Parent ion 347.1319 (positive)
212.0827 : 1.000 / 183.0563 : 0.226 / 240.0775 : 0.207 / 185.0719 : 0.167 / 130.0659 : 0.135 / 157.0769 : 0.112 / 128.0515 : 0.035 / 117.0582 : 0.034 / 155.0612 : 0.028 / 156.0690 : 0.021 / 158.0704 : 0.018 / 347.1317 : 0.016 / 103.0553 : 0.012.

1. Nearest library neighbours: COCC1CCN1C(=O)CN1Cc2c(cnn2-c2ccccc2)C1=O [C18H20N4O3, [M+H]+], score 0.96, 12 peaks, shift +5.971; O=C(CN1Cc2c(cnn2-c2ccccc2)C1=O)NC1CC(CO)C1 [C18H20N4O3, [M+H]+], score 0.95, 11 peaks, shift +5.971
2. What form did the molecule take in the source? [M+H]+
3. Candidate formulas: C18H20FN2O2P (-0.1 ppm), C13H28Cl2N2O2S (-0.7 ppm), C17H16F2N4O2 (+1.4 ppm), C14H29Cl2O3P (+4.3 ppm), C13H25Cl2FN2O3 (+5.8 ppm); 82 CHNOPSFCl formulas within 10 ppm
4. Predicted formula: C17H16F2N4O2
5. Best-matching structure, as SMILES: O=C(CN1Cc2c(cnn2-c2ccccc2)C1=O)N1CC(C(F)F)C1
6. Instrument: Bruker timsTOF Pro 2
7. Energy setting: stepped 20/40/60 eV
8. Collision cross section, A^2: 182.6
